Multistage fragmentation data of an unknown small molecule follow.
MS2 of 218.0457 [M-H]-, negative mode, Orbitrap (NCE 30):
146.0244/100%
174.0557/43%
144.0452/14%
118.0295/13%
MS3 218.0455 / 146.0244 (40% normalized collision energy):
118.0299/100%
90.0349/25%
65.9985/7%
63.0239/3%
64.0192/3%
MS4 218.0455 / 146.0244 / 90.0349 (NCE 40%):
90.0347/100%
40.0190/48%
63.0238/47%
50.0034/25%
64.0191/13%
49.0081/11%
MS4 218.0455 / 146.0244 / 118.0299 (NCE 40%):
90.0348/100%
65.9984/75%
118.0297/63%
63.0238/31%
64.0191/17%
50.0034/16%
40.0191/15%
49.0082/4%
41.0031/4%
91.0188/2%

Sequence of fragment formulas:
C11H8NO4-, minus C3H4O2 gives C8H4NO2-, minus C2O2 gives C6H4N-
C11H8NO4-, minus C3H4O2 gives C8H4NO2-, minus CO gives C7H4NO-
Question: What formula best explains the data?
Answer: C11H9NO4
Question: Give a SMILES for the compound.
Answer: O=C(O)c1cc2cc3c(cc2[nH]1)OCCO3
